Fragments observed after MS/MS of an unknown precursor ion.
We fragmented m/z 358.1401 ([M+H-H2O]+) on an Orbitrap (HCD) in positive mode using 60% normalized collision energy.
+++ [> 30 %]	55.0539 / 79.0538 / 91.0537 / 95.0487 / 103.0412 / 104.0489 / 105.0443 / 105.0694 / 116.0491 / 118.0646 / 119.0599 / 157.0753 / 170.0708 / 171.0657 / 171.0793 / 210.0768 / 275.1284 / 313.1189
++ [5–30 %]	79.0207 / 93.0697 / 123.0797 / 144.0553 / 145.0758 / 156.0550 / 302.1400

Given [M+H-H2O]+, one obtains M = 358.1401 + 17.0033 = 375.1434 Da.
45 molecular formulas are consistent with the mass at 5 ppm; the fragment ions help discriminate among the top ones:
C11H21N9O4S -0.9 ppm, 91%
C15H22FN3O7 -2.1 ppm, 90%
C19H17N7O2 -2.6 ppm, 98%
C12H22N7O5P +3.7 ppm, 78%
Most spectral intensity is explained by C19H17N7O2; it sits at -2.6 ppm with RDBE 15.
Reading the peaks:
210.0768 C11H8N5+, loss of C8H8N2O
119.0599 C7H7N2+, loss of C12H9N5O
105.0694 C8H9+, loss of C11H7N7O
104.0489 C7H6N+, loss of C12H10N6O
103.0412 C7H5N+, loss of C12H11N6O
Substructures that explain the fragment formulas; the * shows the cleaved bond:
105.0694 *c1ccc(C)c(C)c1
Result: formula C19H17N7O2, SMILES c1(NNC(=O)c2ccccc2)nc2nonc2nc1Nc1ccc(C)c(C)c1
